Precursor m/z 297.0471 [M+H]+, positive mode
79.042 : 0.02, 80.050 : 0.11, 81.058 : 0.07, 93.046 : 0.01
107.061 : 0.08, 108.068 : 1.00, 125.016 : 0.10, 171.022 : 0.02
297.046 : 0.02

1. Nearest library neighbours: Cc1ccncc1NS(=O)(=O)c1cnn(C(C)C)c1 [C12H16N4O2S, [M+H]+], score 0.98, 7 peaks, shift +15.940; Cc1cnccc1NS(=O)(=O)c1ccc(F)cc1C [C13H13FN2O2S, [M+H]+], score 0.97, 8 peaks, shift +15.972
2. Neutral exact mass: 296.0386
3. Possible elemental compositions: C17H10FO2P (-1.4 ppm), C7H12ClF3N2O5 (+3.8 ppm), C13H13ClN2O2S (+4.0 ppm), C14H11F2O3P (-5.3 ppm); 73 CHNOPSFCl formulas within 10 ppm
4. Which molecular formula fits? C13H13ClN2O2S
5. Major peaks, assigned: 125.016 C7H6Cl+; 108.068 C6H8N2+; 80.050 C5H6N+
6. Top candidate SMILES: Cc1cnccc1NS(=O)(=O)c1ccc(Cl)cc1C
7. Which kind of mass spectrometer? Bruker timsTOF Pro 2
8. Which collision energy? 40 eV
9. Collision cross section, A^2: 166.5
